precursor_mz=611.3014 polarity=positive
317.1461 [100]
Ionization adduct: [2M+Na]+. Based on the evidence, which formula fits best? C13H21F3N2O2. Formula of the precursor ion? C26H42F6N4NaO4+. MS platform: Bruker timsTOF Pro 2. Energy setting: 40 eV. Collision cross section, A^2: 231.9.
